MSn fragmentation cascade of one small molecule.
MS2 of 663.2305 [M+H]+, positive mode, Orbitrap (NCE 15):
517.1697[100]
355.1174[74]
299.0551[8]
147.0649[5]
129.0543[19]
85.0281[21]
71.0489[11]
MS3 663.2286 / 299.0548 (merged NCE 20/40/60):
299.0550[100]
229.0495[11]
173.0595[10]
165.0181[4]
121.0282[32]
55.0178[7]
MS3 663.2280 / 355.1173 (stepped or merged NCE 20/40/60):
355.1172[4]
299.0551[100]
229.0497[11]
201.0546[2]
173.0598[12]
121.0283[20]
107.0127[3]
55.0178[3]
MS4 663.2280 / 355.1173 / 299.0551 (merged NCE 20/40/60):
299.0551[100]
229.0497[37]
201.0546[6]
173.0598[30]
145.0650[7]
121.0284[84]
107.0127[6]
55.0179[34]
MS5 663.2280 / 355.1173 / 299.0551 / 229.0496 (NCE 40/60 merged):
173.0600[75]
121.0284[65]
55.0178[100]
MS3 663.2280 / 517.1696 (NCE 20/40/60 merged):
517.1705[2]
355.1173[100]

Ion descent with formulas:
C32H39O15+, minus C12H20O9 gives C20H19O6+, minus C4H8 gives C16H11O6+
C32H39O15+, minus C6H10O4 gives C26H29O11+
Which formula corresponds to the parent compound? C32H38O15. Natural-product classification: Shikimates and Phenylpropanoids; Flavonoids; Flavonols. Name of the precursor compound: Epimedoside A. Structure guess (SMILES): CC(C)=CCc1c(OC2OC(CO)C(O)C(O)C2O)cc(O)c2c(=O)c(OC3OC(C)C(O)C(O)C3O)c(-c3ccc(O)cc3)oc12. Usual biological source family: Berberidaceae.
